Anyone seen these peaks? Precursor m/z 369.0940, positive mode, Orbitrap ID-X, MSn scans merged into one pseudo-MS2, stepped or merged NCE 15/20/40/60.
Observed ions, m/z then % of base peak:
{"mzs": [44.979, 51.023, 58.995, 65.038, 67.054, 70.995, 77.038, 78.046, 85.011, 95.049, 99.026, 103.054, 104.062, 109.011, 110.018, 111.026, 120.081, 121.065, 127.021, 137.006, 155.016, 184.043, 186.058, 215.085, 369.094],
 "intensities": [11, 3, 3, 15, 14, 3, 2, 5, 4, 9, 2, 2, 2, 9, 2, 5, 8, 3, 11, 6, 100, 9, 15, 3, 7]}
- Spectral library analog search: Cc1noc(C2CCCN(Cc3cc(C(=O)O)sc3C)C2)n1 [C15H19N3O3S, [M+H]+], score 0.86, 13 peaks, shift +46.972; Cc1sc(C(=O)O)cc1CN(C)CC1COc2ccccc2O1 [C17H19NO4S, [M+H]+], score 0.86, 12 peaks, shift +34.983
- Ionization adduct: [M+H]+
- State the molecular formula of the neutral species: C16H20N2O4S2
- Enter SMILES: Cc1sc(C(=O)O)cc1CN(C)C(C)c1ccc(S(N)(=O)=O)cc1
